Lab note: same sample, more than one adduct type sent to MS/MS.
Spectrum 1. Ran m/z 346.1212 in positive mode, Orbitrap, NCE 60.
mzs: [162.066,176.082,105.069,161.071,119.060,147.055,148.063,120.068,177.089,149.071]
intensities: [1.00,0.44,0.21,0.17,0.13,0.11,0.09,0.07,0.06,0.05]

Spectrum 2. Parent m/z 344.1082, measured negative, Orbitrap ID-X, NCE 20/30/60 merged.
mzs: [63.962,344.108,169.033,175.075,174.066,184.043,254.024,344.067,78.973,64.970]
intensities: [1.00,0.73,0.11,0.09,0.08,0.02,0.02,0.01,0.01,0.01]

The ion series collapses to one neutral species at 345.1139 from 346.1212 as [M+H]+, 345.1155 from 344.1082 as [M-H]-.
{"formula": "C17H19N3O3S", "fragments": "from the [M-H]- precursor, 175.075 C9H9N3O-; 174.066 C9H8N3O-; 169.033 C8H9O2S-; 63.962 O2S-", "smiles": "c1cc(CNS(=O)(=O)Cc2cccc(C)c2)oc1-c1ccnn1C"}
